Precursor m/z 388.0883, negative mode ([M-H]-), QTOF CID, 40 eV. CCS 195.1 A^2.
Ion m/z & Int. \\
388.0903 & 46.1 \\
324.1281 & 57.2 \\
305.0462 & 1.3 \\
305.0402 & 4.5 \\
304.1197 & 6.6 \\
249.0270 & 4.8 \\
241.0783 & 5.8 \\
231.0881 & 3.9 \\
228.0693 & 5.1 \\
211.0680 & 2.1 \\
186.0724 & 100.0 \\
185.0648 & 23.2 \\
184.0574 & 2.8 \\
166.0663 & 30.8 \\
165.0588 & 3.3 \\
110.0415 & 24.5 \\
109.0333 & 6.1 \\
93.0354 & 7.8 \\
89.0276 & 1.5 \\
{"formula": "C17H16FN5O3S", "smiles": "Cn1ncnc1CNC(=O)c1ccc(S(=O)(=O)Nc2ccccc2F)cc1", "name": "4-[(2-fluorophenyl)sulfamoyl]-N-[(1-methyl-1H-1,2,4-triazol-5-yl)methyl]benzamide"}
